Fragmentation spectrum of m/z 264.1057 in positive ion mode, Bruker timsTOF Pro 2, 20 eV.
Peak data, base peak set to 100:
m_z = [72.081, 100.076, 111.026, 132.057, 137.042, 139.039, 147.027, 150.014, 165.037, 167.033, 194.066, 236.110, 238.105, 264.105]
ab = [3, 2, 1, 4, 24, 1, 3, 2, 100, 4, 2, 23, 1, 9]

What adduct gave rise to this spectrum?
[M+H-NH3]+
Identify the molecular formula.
C14H20N2O2S
Suggested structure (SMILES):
Cc1ccc(C2CC2C(=O)NCC(C)(C)C(N)=O)s1
